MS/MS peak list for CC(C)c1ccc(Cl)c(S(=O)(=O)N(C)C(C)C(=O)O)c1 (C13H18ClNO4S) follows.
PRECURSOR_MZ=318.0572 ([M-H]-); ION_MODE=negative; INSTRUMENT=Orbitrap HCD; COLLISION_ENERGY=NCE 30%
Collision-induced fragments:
98.9310=16; 217.0096=100; 246.0365=42
